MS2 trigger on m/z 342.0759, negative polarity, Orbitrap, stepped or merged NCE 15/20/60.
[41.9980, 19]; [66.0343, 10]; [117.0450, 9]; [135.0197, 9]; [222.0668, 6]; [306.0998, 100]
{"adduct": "[M+Cl]-", "candidate_formulas": "C10H20F3NO4S (0.0 ppm), C13H17ClF3N3 (+0.6 ppm), C16H13N5O2 (-1.4 ppm), C9H18F4N3O2P (-2.5 ppm); 19 CHNOPSFCl formulas within 5 ppm", "formula": "C16H13N5O2", "precursor_ion": "C16H13ClN5O2-", "smiles": "Cc1nc(Cn2cccc2C(=O)Nc2cccc(C#N)c2)no1"}
